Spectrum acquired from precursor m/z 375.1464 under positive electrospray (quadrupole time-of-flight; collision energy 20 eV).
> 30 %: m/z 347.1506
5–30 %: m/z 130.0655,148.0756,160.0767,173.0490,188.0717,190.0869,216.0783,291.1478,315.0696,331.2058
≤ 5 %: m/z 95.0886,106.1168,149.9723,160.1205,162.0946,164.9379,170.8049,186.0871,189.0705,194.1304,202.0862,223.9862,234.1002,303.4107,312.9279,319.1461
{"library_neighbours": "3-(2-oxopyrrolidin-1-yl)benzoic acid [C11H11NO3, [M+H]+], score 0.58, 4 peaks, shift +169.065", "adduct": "[M+H-NH3]+", "candidate_formulas": "C21H21N5O3 (+3.2 ppm), C13H31ClN3O6P (+4.5 ppm), C11H22ClF4N9 (+8.7 ppm); 99 CHNOPSFCl formulas within 10 ppm", "formula": "C21H21N5O3", "fragments": "347.1506 C20H19N4O2+, 216.0783 C11H10N3O2+, 190.0869 C11H12NO2+, 188.0717 C11H10NO2+, 160.0767 C10H10NO+, 148.0756 C9H10NO+, 130.0655 C9H8N+", "groups": "amide, methoxy, benzene ring", "smiles": "COc1ccc(-n2nnc(C(=O)N3Cc4ccccc4CC3C(N)=O)c2C)cc1"}
